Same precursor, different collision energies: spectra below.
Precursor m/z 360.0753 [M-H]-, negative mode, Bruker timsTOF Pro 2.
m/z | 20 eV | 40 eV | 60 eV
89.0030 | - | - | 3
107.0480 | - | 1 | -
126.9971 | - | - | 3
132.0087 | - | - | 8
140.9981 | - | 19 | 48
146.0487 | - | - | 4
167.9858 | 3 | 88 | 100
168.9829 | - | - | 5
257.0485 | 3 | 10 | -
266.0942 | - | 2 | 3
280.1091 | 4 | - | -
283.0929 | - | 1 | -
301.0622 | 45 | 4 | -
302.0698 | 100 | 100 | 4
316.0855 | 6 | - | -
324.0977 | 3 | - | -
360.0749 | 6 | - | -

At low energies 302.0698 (C15H13ClN3O2-) dominates the spectrum; 167.9858 (C7H3ClNO2-) does so at high energies.
- Fragment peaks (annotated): 302.0698 C15H13ClN3O2-, 257.0485 C14H10ClN2O-, 167.9858 C7H3ClNO2-
- MolecularFormula: C17H16ClN3O4
- Structural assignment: O=C(O)COc1ccc(NC(=O)C2CCc3ncncc3C2)cc1Cl
